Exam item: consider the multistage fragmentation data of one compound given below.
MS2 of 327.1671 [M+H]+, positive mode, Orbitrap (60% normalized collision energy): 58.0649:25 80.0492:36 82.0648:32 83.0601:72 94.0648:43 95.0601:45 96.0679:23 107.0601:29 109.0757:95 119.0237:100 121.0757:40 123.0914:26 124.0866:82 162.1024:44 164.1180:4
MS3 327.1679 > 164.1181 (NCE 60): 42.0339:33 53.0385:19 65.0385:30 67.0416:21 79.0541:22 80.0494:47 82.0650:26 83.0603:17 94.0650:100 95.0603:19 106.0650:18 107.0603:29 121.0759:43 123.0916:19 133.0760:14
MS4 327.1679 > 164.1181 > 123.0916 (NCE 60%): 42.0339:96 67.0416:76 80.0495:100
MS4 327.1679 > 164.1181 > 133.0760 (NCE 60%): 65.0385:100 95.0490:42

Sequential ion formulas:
C15H19N8O+ -(C6H5N5O)-> C9H14N3+ -(C2H3N)-> C7H11N2+
C15H19N8O+ -(C6H5N5O)-> C9H14N3+ -(CH5N)-> C8H9N2+
{"formula": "C15H18N8O", "smiles": "CN1CC(NC(=O)c2ccn3nnnc3c2)C(c2cncn2C)C1"}
